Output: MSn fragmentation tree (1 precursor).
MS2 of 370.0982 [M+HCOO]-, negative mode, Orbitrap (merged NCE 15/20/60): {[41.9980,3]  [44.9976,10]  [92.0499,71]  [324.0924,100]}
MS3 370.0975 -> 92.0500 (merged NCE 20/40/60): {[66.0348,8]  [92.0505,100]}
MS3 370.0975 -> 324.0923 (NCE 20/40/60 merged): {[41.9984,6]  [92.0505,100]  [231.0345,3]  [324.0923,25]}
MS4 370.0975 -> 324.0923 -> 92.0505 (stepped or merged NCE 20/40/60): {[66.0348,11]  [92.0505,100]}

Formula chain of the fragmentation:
C17H16N5O3S- -(C11H10N4O3S)-> C6H6N-
C17H16N5O3S- -(CH2O2)-> C16H14N5OS- -(C10H8N4OS)-> C6H6N-
Formula	C16H15N5OS
Smiles	n1cnc(N2CC(NC(=O)Cc3cccnc3)C2)c2sccc12
